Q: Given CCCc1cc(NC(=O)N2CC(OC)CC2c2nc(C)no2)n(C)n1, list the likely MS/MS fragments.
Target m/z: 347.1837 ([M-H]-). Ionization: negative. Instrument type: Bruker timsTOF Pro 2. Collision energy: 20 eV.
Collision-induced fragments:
strong (>30%): 109.041 [C5H5N2O-] 141.067 [C6H9N2O2-]
medium (5-30%): 182.094 [C8H12N3O2-] 347.184 [C16H23N6O3-]
weak (<5%): 169.064 231.125 [C12H15N4O-] 263.153 [C13H19N4O2-]
Collision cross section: 192.7
